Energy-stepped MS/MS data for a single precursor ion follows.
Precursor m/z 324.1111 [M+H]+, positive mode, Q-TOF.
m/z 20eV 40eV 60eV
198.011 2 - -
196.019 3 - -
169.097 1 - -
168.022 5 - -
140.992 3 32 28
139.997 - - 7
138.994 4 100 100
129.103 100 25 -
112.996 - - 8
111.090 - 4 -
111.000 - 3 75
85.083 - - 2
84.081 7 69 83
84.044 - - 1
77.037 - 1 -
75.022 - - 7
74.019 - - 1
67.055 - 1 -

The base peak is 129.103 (C6H13N2O+) when the collision energy is low and 138.994 (C7H4ClO+) when it is high.
Q: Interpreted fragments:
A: 138.994 C7H4ClO+, 129.103 C6H13N2O+, 111.000 C6H4Cl+, 84.081 C5H10N+
Q: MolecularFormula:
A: C15H18ClN3O3
Q: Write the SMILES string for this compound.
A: O=C(CNC(=O)c1ccccc1Cl)NC1CCCCNC1=O
